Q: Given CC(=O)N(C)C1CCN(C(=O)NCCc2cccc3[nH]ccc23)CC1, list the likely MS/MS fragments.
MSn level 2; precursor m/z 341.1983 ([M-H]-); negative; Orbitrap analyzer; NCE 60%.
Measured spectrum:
| m/z | rel. int. |
|---|---|
| 41.9980 | 42 |
| 72.0449 | 7 |
| 129.0578 | 6 |
| 130.0656 | 100 |
